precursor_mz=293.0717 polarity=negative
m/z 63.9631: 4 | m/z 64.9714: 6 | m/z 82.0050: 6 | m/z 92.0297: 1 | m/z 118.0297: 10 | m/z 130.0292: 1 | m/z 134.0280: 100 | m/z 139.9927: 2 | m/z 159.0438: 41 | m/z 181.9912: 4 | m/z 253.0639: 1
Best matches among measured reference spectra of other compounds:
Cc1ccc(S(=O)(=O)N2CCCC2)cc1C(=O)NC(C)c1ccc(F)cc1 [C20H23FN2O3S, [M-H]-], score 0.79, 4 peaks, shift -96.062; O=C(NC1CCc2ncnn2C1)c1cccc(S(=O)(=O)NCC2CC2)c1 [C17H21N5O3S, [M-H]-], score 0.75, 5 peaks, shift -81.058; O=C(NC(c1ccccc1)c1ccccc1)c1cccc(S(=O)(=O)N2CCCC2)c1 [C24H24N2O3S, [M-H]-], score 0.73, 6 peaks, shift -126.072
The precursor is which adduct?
[M-H]-
Candidate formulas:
C12H14N4O3S (+1.1 ppm), C15H10F4N2 (+3.3 ppm), C18H15O2P (-6.8 ppm), C19H15ClO (-7.4 ppm), C9H16Cl2N6O (+9.2 ppm); 50 CHNOPSFCl formulas within 10 ppm
What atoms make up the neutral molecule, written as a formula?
C12H14N4O3S
Exercise: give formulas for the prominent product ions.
134.0280 C4H8NO2S-, 82.0050 C2N3O-, 64.9714 HO2S-, 63.9631 O2S-
Structure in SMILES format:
Nc1nnc(-c2cccc(S(=O)(=O)N3CCCC3)c2)o1
MS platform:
Bruker timsTOF Pro 2
CE:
40 eV
Collision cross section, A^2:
165.7
